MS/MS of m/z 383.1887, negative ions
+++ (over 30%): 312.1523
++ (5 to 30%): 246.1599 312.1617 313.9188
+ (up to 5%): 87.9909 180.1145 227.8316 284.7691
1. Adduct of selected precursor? [M-H]-
2. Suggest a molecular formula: C21H25FN4O2
3. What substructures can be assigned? amide, tertiary amine, urea, benzene ring, piperazine, aryl fluoride
4. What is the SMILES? CCNC(=O)N1CCN(C(C(=O)Nc2ccc(F)cc2)c2ccccc2)CC1
5. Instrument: Bruker timsTOF Pro 2
6. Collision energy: 20 eV
7. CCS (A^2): 206.6
